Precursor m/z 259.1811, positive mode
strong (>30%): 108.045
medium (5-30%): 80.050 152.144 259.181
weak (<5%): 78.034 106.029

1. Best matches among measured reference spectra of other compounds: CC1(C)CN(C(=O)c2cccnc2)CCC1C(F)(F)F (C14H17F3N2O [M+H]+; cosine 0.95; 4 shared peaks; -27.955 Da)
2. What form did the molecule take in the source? [M+H]+
3. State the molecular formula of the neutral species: C16H22N2O
4. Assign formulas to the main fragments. 152.144 C10H18N+, 108.045 C6H6NO+, 80.050 C5H6N+, 78.034 C5H4N+
5. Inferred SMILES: O=C(c1cccnc1)N1CCC(CC2CCCC2)C1
6. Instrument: Bruker timsTOF Pro 2
7. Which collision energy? 40 eV
8. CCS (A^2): 174.3
